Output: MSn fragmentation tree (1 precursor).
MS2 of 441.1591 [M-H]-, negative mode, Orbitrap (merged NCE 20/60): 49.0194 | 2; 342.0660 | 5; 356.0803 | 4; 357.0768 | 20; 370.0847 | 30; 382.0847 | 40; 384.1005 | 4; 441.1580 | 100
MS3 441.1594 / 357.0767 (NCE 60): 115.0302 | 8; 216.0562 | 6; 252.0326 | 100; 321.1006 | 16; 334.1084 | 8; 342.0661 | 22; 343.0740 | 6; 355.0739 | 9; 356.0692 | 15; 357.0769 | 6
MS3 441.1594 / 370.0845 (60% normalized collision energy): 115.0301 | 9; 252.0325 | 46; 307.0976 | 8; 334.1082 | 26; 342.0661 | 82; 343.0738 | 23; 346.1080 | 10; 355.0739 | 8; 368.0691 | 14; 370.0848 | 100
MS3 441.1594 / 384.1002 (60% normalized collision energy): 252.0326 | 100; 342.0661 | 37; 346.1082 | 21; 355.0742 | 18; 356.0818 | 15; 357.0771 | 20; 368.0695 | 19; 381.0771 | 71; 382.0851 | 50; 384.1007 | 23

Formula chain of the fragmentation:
C25H22ClN6-, minus C5H10N gives C20H12ClN5-
C25H22ClN6-, minus C4H9N gives C21H13ClN5-
C25H22ClN6-, minus C3H7N gives C22H15ClN5-
Q: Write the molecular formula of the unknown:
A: C25H23ClN6
Q: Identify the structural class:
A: Phenylbenzimidazoles
Q: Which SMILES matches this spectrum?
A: CN1CCN(c2ccc3nc(-c4ccc5nc(-c6ccc(Cl)cc6)[nH]c5c4)[nH]c3c2)CC1
Q: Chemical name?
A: 2'-(4-Chlorophenyl)-6-(4-methylpiperazin-1-yl)-1H,3'H-2,5'-bibenzimidazole
